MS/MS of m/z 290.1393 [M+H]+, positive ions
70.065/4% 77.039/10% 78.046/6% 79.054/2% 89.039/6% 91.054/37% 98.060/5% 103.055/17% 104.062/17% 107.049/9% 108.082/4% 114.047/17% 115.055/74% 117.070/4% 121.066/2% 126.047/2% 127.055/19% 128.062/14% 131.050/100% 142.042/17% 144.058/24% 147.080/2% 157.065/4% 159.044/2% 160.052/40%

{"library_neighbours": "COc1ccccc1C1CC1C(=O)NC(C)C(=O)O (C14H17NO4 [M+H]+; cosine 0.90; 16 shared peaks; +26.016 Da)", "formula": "C16H19NO4", "fragments": "160.052 C10H8O2+, 131.050 C9H7O+, 115.055 C9H7+", "rdbe": "8", "smiles": "COc1cccc(C2CC2C(=O)N2CCC(C(=O)O)C2)c1", "instrument": "Bruker timsTOF Pro 2", "collision_energy": "60 eV", "ccs": "171.6"}
